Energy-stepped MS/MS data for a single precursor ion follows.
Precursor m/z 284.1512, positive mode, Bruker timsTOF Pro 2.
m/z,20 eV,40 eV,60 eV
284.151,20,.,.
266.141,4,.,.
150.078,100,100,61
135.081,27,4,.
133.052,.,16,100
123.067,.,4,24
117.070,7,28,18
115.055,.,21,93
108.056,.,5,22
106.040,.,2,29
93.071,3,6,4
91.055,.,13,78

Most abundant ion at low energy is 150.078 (C6H8N5+); at high energy it is 133.052 (C6H5N4+).
PRECURSOR_TYPE:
[M+H]+
Assign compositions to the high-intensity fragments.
150.078 C6H8N5+, 135.081 C9H11O+, 133.052 C6H5N4+, 117.070 C9H9+, 115.055 C9H7+, 91.055 C7H7+
What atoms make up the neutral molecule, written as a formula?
C15H17N5O
Structure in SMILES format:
Cc1ccccc1C(CO)Nc1ncnc2c1ncn2C
Name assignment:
2-[(9-methyl-9H-purin-6-yl)amino]-2-(2-methylphenyl)ethan-1-ol
